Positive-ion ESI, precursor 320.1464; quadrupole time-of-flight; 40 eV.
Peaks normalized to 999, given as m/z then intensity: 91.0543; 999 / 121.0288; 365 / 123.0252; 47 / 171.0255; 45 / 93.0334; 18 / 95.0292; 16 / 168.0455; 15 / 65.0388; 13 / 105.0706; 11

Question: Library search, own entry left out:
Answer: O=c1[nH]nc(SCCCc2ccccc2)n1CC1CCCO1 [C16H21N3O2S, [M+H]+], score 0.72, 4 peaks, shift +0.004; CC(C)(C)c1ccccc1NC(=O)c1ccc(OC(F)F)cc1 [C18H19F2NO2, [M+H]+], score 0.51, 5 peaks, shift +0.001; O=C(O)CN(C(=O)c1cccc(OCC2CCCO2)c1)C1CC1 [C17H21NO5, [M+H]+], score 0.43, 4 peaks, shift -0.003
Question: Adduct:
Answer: [M+H]+
Question: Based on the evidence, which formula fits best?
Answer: C18H19F2NO2
Question: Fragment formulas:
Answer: 171.0255 C8H5F2O2+, 121.0288 C7H5O2+, 91.0543 C7H7+
Question: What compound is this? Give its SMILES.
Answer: CCC(CNC(=O)c1ccccc1OC(F)F)c1ccccc1
